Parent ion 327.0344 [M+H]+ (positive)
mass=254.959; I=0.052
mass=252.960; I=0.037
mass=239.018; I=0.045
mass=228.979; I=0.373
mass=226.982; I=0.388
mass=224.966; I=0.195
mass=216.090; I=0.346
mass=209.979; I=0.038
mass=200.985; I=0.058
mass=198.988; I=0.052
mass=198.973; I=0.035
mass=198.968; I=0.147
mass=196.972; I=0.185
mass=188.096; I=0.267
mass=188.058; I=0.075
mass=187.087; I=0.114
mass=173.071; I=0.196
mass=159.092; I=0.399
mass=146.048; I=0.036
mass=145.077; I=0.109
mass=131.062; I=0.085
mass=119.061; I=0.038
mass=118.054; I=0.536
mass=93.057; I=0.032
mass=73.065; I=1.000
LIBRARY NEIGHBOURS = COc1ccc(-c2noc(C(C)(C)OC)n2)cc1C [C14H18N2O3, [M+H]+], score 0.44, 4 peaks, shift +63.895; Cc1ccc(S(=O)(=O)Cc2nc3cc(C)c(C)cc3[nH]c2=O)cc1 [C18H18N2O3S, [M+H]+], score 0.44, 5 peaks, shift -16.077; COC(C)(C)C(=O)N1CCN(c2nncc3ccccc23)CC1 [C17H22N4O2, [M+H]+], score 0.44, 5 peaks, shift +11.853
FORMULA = C13H15BrN2O3
FRAGMENTS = 226.982 C8H8BrN2O+; 224.966 C8H6BrN2O+; 216.090 C12H12N2O2+; 188.096 C11H12N2O+; 173.071 C10H9N2O+; 159.092 C10H11N2+; 118.054 C7H6N2+; 73.065 C4H9O+
RDBE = 7
SMILES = CCC(OC)C(=O)N1CC(=O)Nc2ccc(Br)cc21
INSTRUMENT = Bruker timsTOF Pro 2
COLLISION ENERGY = stepped 20/40/60 eV
CCS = 161.7
